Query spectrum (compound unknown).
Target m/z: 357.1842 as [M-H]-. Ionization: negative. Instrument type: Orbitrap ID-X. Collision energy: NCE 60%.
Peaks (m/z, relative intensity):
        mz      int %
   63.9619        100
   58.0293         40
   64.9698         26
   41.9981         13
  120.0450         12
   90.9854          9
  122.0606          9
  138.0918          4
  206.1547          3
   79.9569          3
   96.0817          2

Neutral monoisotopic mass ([M-H]-): 357.1842 + 1.0073 = 358.1915 Da
28 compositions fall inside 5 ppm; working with C17H30N2O4S (-3.2 ppm; RDBE 4).
Assign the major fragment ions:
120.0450 C7H6NO-, loss of C10H23NO3S
64.9698 HO2S-, loss of C17H28N2O2
63.9619 O2S-, loss of C17H29N2O2
58.0293 C2H4NO-, loss of C15H25NO3S
41.9981 CNO-, loss of C16H29NO3S; cyanate
Likely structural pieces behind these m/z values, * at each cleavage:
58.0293 *N(*)C(C)=O
Hit: 2-acetyl-5,5-dioxo-N-(2,4,4-trimethylpentan-2-yl)-5lambda6-thia-2-azaspiro[3.4]octane-8-carboxamide, C17H30N2O4S, CC(=O)N1CC2(C1)C(C(=O)NC(C)(C)CC(C)(C)C)CCS2(=O)=O
